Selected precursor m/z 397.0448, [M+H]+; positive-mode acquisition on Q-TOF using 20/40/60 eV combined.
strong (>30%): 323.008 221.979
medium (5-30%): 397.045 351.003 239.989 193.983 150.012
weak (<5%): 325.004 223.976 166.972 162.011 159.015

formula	C17H17ClN2O3S2
groups	ester; amide; thioether; benzene ring; thiazole; aryl chloride
smiles	CCOC(=O)C1CSCCN1C(=O)c1csc(-c2ccccc2Cl)n1
